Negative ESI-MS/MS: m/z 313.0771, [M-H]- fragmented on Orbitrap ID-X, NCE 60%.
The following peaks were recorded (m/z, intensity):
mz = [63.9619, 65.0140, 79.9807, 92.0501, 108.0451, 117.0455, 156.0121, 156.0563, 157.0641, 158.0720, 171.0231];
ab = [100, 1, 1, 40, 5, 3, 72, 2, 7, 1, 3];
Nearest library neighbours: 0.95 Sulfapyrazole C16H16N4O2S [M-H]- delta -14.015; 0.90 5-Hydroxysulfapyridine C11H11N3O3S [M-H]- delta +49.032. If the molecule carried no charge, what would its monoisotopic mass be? 314.0837. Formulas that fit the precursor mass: C16H20Cl2O2 (+1.1 ppm), C15H14N4O2S (+2.0 ppm), C11H22O6S2 (-4.5 ppm); 29 CHNOPSFCl formulas within 5 ppm. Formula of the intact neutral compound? C15H14N4O2S. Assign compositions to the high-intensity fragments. 157.0641 C9H7N3-; 156.0121 C6H6NO2S-; 92.0501 C6H6N-; 63.9619 O2S-. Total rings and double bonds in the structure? 11. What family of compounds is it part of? Organoheterocyclic compounds > Azoles > Pyrazoles. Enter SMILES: Nc1ccc(S(=O)(=O)Nc2ccnn2-c2ccccc2)cc1. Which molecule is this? sulfaphenazole.
